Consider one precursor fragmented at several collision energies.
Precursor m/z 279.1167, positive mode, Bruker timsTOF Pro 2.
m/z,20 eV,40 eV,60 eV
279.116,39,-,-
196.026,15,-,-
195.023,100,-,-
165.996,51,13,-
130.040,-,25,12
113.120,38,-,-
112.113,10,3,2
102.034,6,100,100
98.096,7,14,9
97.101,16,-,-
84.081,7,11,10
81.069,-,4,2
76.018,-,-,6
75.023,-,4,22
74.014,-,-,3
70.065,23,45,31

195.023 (C8H7N2O2S+) is most intense at low collision energy but is overtaken by 102.034 (C7H4N+) at high collision energy.
Adduct: [M+H]+
Fragments: 195.023 C8H7N2O2S+, 165.996 C7H4NO2S+, 113.120 C7H15N+, 102.034 C7H4N+, 98.096 C6H12N+, 97.101 C7H13+, 84.081 C5H10N+, 75.023 C6H3+
Formula: C14H18N2O2S
Smiles: c1ccc(S(=O)(=O)N2CCCCCCC2)cc1C#N
